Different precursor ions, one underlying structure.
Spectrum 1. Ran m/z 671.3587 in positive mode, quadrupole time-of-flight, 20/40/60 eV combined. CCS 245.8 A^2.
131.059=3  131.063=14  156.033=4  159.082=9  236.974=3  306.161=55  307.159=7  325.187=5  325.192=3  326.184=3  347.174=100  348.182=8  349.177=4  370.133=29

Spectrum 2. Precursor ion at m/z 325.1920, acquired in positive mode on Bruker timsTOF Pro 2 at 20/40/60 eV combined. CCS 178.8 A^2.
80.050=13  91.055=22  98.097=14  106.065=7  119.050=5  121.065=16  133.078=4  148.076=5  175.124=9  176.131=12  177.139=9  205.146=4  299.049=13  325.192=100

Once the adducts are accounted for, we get 324.1847 from 671.3587 as [2M+Na]+, 324.1847 from 325.1920 as [M+H]+.
{"formula": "C20H24N2O2", "fragments": "from the [2M+Na]+ precursor, 347.174 C20H24N2NaO2+, 159.082 C11H11O+, 131.059 C6H8N2Na+", "name": "2-(2-methoxyphenyl)-1-[2-(pyridin-4-yl)azepan-1-yl]ethan-1-one", "smiles": "COc1ccccc1CC(=O)N1CCCCCC1c1ccncc1"}
